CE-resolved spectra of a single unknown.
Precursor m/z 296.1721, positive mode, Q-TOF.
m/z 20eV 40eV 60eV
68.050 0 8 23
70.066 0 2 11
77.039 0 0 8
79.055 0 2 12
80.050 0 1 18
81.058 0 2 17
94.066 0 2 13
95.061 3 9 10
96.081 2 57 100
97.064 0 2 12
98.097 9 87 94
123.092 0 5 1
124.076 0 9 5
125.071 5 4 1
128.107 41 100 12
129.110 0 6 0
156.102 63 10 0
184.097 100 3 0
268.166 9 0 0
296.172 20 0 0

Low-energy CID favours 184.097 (C9H14NO3+), whereas high-energy CID favours 96.081 (C6H10N+).
Question: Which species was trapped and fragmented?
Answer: [M+H]+
Question: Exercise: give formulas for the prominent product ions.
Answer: 184.097 C9H14NO3+; 156.102 C8H14NO2+; 128.107 C7H14NO+; 98.097 C6H12N+; 97.064 C6H9O+; 96.081 C6H10N+; 95.061 C5H7N2+; 94.066 C6H8N+
Question: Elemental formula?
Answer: C13H21N5O3
Question: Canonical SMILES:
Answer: COC1CCCCN(CC(=O)NCc2cnnn2C)C1=O
